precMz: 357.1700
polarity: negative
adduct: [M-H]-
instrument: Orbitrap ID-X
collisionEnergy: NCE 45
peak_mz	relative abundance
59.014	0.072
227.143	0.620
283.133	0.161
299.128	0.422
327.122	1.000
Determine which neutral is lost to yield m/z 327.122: C2H6. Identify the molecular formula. C21H26O5. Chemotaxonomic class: Diarylheptanoids / Cyclic diarylheptanoids. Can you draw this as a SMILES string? COc1c2cc(c(O)c1OC)-c1cc(ccc1O)CCC(O)CCCC2.
